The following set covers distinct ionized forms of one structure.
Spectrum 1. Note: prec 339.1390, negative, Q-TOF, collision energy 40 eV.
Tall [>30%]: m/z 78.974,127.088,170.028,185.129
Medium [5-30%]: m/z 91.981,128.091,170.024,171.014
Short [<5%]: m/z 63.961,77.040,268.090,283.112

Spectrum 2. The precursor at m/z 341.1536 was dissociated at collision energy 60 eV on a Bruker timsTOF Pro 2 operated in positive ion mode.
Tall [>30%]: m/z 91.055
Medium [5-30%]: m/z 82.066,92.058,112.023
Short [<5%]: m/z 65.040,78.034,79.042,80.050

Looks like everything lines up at 340.1463 from 339.1390 as [M-H]-; 340.1463 from 341.1536 as [M+H]+ neutral.
What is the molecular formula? C16H24N2O4S
Key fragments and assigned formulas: from the [M+H]+ precursor, 112.023 C5H6NS+, 91.055 C7H7+, 82.066 C5H8N+, 65.040 C5H5+
Top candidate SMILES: O=C(NCCCO)C1CCN(S(=O)(=O)Cc2ccccc2)CC1
